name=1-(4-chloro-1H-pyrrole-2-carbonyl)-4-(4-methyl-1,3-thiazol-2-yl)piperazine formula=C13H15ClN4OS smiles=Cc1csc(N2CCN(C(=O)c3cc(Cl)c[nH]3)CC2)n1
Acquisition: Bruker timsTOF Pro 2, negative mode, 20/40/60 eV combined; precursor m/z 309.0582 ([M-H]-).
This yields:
309.059 (100)
99.997 (41)
169.018 (25)
182.076 (22)
112.011 (17)
113.018 (16)
240.000 (8)
196.994 (3)
Collision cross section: 176.1
